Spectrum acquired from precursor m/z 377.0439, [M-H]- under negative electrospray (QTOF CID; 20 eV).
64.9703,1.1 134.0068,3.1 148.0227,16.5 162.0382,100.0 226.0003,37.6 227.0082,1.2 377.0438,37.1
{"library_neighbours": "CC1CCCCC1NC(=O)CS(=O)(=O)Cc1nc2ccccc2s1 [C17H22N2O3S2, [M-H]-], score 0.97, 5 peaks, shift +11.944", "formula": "C17H15FN2O3S2", "precursor_ion": "C17H14FN2O3S2-", "smiles": "S(=O)(=O)(CC(=O)NCc1ccc(F)cc1)Cc1nc2ccccc2s1"}
